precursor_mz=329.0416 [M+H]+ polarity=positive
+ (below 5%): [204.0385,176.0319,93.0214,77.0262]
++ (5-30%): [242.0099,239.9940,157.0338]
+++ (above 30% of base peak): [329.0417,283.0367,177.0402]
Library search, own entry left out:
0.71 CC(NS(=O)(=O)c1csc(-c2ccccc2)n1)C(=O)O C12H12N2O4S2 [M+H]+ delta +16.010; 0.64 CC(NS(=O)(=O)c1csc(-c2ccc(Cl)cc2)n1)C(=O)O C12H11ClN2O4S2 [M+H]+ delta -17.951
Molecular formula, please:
C10H11F3N2O5S
Assigned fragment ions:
283.0367 C9H10F3N2O3S+; 242.0099 C7H7F3NO3S+; 239.9940 C7H5F3NO3S+
What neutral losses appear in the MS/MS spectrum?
CH2O2 (formic acid (or H2O + CO)) to 283.0367
Anyone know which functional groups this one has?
carboxylic acid; sulfonamide; pyridine; trifluoromethyl
What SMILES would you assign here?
CC(NS(=O)(=O)c1ccc(OCC(F)(F)F)nc1)C(=O)O
Compound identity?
(2S)-2-[6-(2,2,2-trifluoroethoxy)pyridine-3-sulfonamido]propanoic acid
Instrument:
Bruker timsTOF Pro 2
Which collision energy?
20/40/60 eV combined
Collision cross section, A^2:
165.6
